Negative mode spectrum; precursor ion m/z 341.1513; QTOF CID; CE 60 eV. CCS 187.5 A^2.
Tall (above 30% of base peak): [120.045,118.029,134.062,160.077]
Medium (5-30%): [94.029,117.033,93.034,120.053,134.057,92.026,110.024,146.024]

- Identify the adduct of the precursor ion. [M-H]-
- Give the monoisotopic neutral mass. 342.1580
- Fragment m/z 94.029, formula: C5H4NO-
- Single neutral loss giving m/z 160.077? C9H11NO3
- Give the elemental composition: C19H22N2O4
- Number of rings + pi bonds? 10
- Structural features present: amide; methoxy; benzene ring; furan
- Candidate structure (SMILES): c1(OC)ccc(C(NC(=O)C(C)NC(=O)c2ccoc2)C2CC2)cc1
